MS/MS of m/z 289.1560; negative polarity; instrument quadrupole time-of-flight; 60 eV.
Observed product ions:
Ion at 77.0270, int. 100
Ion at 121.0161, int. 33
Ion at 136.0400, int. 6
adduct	[M-H]-
candidate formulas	C16H22N2O3 (+0.8 ppm), C9H22N8OS (-1.6 ppm), C15H27ClO3 (-5.5 ppm), C14H19FN6 (-7.7 ppm); 14 CHNOPSFCl formulas within 10 ppm
formula	C16H22N2O3
fragments	136.0400 C7H6NO2-; 121.0161 C6H3NO2-; 77.0270 C5H3N-
smiles	COC(=O)c1cncc(C(=O)NCC2C(C)(C)C2(C)C)c1
